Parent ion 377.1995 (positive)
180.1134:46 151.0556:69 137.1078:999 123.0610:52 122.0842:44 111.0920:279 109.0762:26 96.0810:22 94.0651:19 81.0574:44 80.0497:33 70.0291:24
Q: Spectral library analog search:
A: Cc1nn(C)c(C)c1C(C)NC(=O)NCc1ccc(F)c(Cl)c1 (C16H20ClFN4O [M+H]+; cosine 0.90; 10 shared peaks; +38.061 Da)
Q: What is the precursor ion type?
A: [M+H]+
Q: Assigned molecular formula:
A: C19H25FN4O3
Q: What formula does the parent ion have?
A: C19H26FN4O3+
Q: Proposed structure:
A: Cc1nn(C)c(C)c1C(C)NC(=O)NCCc1cc(F)cc2c1OCOC2
Q: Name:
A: 1-[2-(6-fluoro-2,4-dihydro-1,3-benzodioxin-8-yl)ethyl]-3-[1-(1,3,5-trimethyl-1H-pyrazol-4-yl)ethyl]urea
Q: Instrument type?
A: Bruker timsTOF Pro 2
Q: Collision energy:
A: 60 eV
Q: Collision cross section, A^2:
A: 181.8
